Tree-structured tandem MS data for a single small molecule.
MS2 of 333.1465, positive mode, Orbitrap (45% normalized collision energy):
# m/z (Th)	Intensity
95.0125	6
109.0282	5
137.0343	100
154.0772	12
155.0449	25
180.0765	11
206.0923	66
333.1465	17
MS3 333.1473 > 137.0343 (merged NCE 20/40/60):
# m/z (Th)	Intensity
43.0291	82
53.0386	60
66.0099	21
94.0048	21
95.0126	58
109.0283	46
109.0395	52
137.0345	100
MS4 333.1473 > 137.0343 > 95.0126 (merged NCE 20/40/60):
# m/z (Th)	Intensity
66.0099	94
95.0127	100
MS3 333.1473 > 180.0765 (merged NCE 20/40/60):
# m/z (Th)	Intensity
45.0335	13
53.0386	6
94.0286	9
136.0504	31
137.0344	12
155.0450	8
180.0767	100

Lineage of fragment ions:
C15H18FN6O2+ -(C9H13FN4)-> C6H5N2O2+ -(CH2N2)-> C5H3O2+
C15H18FN6O2+ -(C7H8FN3)-> C8H10N3O2+
1. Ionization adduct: [M+H]+
2. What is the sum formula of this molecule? C15H17FN6O2
3. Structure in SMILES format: Cc1ncnc(N2CCN(C(=O)c3ccc(=O)n(C)n3)CC2)c1F
